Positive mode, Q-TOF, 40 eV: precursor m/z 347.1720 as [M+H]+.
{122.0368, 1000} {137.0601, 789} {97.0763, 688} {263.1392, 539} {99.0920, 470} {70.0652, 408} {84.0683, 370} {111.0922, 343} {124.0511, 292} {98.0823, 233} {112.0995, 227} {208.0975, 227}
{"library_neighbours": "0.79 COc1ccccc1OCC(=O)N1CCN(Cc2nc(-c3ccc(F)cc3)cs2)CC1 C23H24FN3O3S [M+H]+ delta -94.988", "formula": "C17H22N4O4", "groups": "amide, methoxy, tertiary amine, benzene ring, piperazine", "smiles": "COc1ccccc1OCC(=O)N1CCN(Cc2noc(C)n2)CC1"}
